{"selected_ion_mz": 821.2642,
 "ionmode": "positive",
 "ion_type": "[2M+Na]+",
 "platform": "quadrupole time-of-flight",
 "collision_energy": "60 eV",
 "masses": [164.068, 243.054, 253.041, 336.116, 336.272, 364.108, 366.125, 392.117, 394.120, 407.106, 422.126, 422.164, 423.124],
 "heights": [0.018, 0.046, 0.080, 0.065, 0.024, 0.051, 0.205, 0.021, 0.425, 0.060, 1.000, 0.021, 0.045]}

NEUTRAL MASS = 399.1365
FORMULA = C19H21N5O3S
FRAGMENTS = 422.126 C19H21N5NaO3S+, 253.041 C12H10N2NaOS+
SMILES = COc1ccc(C)cc1-c1csc(NC(=O)c2cn(CC3(C)COC3)nn2)n1
